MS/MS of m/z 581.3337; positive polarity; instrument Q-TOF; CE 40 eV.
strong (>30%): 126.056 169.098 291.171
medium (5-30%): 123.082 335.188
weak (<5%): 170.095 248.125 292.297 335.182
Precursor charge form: [2M+H]+. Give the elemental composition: C16H22N2O3. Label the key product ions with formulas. 291.171 C16H23N2O3+, 169.098 C8H13N2O2+, 126.056 C6H8NO2+, 123.082 C8H11O+. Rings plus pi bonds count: 7. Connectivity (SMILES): Cc1cc(C)cc(OCCNC(=O)C2CC(=O)N(C)C2)c1.
